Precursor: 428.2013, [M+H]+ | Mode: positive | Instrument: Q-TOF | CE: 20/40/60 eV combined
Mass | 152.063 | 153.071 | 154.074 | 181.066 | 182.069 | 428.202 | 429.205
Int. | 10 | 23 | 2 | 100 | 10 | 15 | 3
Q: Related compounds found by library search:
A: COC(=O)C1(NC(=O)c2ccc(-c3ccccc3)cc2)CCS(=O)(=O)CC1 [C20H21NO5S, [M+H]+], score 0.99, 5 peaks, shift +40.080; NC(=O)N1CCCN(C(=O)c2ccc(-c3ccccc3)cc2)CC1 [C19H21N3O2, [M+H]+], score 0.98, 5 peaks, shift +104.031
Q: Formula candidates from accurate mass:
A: C20H30FN3O4S (-0.2 ppm), C23H29N3O3S (+2.5 ppm), C19H33Cl2F2N3O (-6.7 ppm), C17H34FN3O4S2 (-8.1 ppm); 120 CHNOPSFCl formulas within 10 ppm
Q: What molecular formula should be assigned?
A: C23H29N3O3S
Q: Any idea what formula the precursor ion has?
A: C23H30N3O3S+
Q: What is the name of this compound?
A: 1-[(4-{[1,1'-biphenyl]-4-carbonyl}piperazin-1-yl)sulfonyl]azepane
Q: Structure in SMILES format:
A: O=C(c1ccc(-c2ccccc2)cc1)N1CCN(S(=O)(=O)N2CCCCCC2)CC1
